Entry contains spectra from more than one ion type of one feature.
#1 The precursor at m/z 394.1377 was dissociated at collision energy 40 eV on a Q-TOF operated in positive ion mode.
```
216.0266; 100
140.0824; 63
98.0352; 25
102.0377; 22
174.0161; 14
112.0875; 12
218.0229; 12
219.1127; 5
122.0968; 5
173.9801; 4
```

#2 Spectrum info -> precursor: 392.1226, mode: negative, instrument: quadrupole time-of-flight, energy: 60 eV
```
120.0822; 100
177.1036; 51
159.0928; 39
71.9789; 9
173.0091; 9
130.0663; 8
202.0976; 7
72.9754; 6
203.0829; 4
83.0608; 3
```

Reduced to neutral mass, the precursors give 393.1304 from 394.1377 as [M+H]+, 393.1299 from 392.1226 as [M-H]-.
Formula: C17H23N5O2S2
Fragments: from the [M+H]+ precursor, 219.1127 C12H15N2O2+, 216.0266 C7H10N3OS2+, 174.0161 C5H8N3S2+, 173.9801 C4H4N3OS2+, 122.0968 C8H12N+
Smiles: c1(NC(C)C)nnc(SCC(=O)NCC(=O)Nc2c(C)cccc2C)s1
